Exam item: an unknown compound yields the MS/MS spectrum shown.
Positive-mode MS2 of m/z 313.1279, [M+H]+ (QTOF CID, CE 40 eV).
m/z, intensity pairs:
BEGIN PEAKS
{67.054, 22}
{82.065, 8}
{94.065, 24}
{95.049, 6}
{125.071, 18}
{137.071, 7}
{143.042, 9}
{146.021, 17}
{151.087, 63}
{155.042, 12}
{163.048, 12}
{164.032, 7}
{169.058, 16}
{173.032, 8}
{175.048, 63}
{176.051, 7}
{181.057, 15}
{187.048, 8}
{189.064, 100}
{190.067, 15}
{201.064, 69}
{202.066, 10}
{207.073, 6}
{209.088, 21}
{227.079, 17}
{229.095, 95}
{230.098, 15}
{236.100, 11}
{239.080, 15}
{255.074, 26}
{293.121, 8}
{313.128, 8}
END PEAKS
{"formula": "C14H15F3N4O", "smiles": "C1C(c2nc(C)no2)CCCN1c1cccc(C(F)(F)F)n1"}
